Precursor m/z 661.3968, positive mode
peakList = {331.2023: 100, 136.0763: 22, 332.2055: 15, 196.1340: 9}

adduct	[2M+H]+
formula	C19H26N2O3
fragments	331.2023 C19H27N2O3+, 196.1340 C11H18NO2+, 136.0763 C8H10NO+
smiles	COc1ccccc1N1CC(C(=O)NC2CCC(C)CC2)CC1=O
instrument	Bruker timsTOF Pro 2
collision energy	40 eV
ccs	266.0
